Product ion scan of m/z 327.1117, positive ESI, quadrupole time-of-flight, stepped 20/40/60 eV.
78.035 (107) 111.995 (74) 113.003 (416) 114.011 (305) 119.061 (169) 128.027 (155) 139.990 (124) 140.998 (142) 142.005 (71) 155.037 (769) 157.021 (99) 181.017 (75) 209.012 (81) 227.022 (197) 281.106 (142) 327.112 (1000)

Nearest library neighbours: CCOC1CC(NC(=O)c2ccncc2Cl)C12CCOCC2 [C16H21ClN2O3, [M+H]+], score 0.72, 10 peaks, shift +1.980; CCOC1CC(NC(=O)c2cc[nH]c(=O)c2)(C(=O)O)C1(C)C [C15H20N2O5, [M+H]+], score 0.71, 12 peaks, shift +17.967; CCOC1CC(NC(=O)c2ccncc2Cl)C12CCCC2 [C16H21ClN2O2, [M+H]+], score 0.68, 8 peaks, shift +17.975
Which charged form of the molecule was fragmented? [M+H]+
Formula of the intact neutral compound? C15H19ClN2O4
Which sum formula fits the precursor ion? C15H20ClN2O4+
Fragment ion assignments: 281.106 C14H18ClN2O2+, 227.022 C9H8ClN2O3+, 209.012 C9H6ClN2O2+, 181.017 C8H6ClN2O+, 155.037 C7H8ClN2+, 139.990 C6H3ClNO+, 114.011 C5H5ClN+, 78.035 C5H4N+
2D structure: CCOC1CC(NC(=O)c2ccncc2Cl)(C(=O)O)C1(C)C
